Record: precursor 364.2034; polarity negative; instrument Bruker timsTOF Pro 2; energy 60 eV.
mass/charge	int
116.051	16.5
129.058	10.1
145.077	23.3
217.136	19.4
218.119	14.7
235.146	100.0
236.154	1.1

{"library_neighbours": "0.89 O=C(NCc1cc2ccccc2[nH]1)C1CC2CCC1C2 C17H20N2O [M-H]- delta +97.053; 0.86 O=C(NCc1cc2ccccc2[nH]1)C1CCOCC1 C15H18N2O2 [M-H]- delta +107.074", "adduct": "[M-H]-", "formula": "C22H27N3O2", "fragments": "235.146 C13H19N2O2-, 218.119 C13H16NO2-, 217.136 C13H17N2O-, 145.077 C9H9N2-, 129.058 C9H7N-, 116.051 C8H6N-", "rdbe": "11", "smiles": "O=C(CNC(=O)C12CC3CC(CC(C3)C1)C2)NCc1cc2ccccc2[nH]1"}
